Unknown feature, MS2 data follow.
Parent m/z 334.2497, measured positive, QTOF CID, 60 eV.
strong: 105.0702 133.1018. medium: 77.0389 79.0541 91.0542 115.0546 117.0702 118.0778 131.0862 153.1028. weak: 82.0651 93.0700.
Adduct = [M+H]+
Diagnostic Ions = 91.0542 = benzyl/tropylium, 77.0389 = phenyl
Formula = C19H31N3O2
Rdbe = 6
Smiles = COCCN1CCC(CNC(=O)NCc2c(C)cc(C)cc2C)C1
